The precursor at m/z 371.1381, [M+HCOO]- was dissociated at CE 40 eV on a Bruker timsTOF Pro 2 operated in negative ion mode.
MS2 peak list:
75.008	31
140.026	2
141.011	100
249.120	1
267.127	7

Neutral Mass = 326.1397
Formula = C16H23ClN2O3
Fragments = 267.127 C14H20ClN2O-; 141.011 C7H6ClO-
Name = 2-(4-chloro-3-methylphenoxy)-N-[(4-hydroxy-1-methylpiperidin-4-yl)methyl]acetamide
Smiles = Cc1cc(OCC(=O)NCC2(O)CCN(C)CC2)ccc1Cl
